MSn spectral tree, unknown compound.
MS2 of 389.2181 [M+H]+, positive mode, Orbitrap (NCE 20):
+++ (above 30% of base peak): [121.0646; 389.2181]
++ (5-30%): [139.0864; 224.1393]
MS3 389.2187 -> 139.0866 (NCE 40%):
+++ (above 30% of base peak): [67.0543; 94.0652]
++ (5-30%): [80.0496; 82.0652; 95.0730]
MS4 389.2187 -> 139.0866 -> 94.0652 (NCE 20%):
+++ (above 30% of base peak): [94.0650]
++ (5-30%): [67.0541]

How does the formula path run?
C20H29N4O4+ -(C13H18N2O3)-> C7H11N2O+ -(CH3NO)-> C6H8N+
Which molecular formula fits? C20H28N4O4
Tentative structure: N1(C2CCN(CC(=O)NCc3ccc(OC)cc3)CC2)C(=O)OC2CNCC21
